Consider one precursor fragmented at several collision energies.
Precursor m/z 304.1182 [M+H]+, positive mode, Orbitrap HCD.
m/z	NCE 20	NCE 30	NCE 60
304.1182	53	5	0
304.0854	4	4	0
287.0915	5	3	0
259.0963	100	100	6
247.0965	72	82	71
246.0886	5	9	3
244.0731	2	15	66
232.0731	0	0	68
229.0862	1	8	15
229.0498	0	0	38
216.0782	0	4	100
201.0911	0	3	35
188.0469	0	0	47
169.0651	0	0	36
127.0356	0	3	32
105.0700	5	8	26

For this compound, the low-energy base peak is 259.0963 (C15H15O4+) and the high-energy base peak is 216.0782 (C13H12O3+).
1. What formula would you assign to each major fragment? 259.0963 C15H15O4+, 247.0965 C14H15O4+, 244.0731 C14H12O4+, 232.0731 C13H12O4+, 229.0862 C14H13O3+, 229.0498 C13H9O4+, 216.0782 C13H12O3+, 201.0911 C13H13O2+
2. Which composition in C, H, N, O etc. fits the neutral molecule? C16H17NO5
3. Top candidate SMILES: O(CC(N)=O)c1c(OC)ccc2c3c(c(=O)oc12)CCCC3
